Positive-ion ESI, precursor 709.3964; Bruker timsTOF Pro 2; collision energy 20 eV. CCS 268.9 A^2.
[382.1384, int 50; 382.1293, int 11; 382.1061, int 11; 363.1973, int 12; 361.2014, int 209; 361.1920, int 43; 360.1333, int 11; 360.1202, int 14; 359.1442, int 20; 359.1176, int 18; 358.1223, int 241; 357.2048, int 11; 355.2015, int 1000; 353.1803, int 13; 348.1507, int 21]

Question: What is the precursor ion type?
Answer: [2M+H]+
Question: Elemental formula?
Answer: C21H26N2O3
Question: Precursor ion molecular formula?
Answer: C42H53N4O6+
Question: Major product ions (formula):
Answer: 355.2015 C21H27N2O3+
